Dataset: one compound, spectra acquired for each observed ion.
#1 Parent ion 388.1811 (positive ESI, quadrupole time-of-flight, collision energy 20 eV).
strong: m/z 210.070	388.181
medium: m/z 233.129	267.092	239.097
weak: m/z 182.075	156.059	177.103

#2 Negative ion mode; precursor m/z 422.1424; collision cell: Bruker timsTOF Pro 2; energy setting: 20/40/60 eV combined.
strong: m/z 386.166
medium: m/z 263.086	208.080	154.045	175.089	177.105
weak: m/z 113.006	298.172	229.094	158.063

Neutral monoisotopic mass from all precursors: 387.1738 from 388.1811 as [M+H]+, 387.1730 from 422.1424 as [M+Cl]-.
- What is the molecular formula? C19H25N5O2S
- Fragment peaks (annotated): from the [M+H]+ precursor, 239.097 C10H15N4OS+, 233.129 C13H17N2O2+, 210.070 C9H12N3OS+
- What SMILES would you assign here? C=CCn1c(C)nnc1SC(C)C(=O)NCC(=O)Nc1c(C)cccc1C
